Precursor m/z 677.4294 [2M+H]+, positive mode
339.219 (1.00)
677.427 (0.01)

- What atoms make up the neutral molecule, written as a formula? C20H26N4O
- For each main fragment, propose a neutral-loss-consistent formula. 339.219 C20H27N4O+
- rdbe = 10
- Which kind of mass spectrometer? Bruker timsTOF Pro 2
- Collision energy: 20 eV
- CCS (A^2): 258.9
